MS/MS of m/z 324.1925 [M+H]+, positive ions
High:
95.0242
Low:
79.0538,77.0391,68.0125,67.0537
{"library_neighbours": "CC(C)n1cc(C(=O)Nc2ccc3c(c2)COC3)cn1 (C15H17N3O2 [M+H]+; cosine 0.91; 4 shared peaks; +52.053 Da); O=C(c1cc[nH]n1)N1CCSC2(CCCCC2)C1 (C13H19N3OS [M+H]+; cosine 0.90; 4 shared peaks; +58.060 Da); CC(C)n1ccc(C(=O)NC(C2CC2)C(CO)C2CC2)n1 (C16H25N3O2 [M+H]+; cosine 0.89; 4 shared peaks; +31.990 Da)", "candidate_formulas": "C9H25N9O2S (+0.1 ppm), C16H31ClFNS (+0.8 ppm), C9H22F5N7 (-1.4 ppm), C16H25N3O4 (+2.2 ppm), C14H22FN7O (-5.5 ppm); 23 CHNOPSFCl formulas within 10 ppm", "formula": "C16H25N3O4", "fragments": "95.0242 C4H3N2O+; 67.0537 C5H7+", "name": "3-[(1-tert-butyl-1H-pyrazol-4-yl)formamido]-2-(oxan-4-yl)propanoic acid", "smiles": "CC(C)(C)n1cc(C(=O)NCC(C(=O)O)C2CCOCC2)cn1", "instrument": "Bruker timsTOF Pro 2", "collision_energy": "60 eV", "ccs": "183.0"}
